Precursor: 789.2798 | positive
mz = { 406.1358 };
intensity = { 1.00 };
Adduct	[2M+Na]+
Formula	C18H20F3N3O3
Instrument	Bruker timsTOF Pro 2
Collision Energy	20 eV
Ccs	262.4
